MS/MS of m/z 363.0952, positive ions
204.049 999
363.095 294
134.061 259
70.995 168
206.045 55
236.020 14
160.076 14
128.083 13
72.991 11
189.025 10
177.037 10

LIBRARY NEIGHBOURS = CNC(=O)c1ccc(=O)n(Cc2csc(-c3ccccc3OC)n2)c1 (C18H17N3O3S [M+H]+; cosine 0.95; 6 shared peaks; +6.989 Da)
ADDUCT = [M+H]+
FORMULA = C16H18N4O2S2
PRECURSOR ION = C16H19N4O2S2+
SMILES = COCCn1cnnc1SCc1csc(-c2cccc(OC)c2)n1
NAME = 4-(2-methoxyethyl)-3-({[2-(3-methoxyphenyl)-1,3-thiazol-4-yl]methyl}sulfanyl)-4H-1,2,4-triazole
INSTRUMENT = Bruker timsTOF Pro 2
COLLISION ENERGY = stepped 20/40/60 eV
CCS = 183.4
